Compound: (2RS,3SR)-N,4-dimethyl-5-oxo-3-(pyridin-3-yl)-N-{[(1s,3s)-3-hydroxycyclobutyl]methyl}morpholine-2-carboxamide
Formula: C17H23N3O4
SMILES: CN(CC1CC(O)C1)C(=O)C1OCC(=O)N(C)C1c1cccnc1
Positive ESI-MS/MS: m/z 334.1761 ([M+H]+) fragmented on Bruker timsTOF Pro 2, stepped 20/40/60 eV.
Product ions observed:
**high [>30%]** 121.077 [C7H9N2+] / 316.166 [C17H22N3O3+] / 334.176 [C17H24N3O4+]
**mid [5-30%]** 92.050 [C6H6N+] / 133.077 [C8H9N2+] / 135.092 [C8H11N2+] / 161.071 [C9H9N2O+] / 191.083 [C10H11N2O2+] / 193.098 [C10H13N2O2+] / 219.077 [C11H11N2O3+]
**low [<5%]** 98.097 [C6H12N+] / 104.050 [C7H6N+] / 119.061 [C7H7N2+] / 120.045 [C7H6NO+] / 140.034 [C6H6NO3+] / 145.077 [C9H9N2+] / 154.086 [C8H12NO2+] / 168.103 [C9H14NO2+] / 173.073 [C10H9N2O+] / 227.118 [C14H15N2O+]
CCS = 176.1
